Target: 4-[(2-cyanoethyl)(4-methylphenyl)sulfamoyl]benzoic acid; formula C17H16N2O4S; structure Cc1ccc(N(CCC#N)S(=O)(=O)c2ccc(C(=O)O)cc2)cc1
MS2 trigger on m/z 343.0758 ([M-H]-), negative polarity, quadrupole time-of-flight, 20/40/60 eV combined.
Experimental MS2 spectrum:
+++, 30-100%: m/z 76.032 [C6H4-] 139.994 [C6H4O2S-] 299.086 [C16H15N2O2S-]
++, 5-30%: m/z 235.125 246.060 [C13H12NO2S-] 343.077 [C17H15N2O4S-]
+, 0-5%: m/z 120.022 [C7H4O2-]
Collision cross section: 186.5
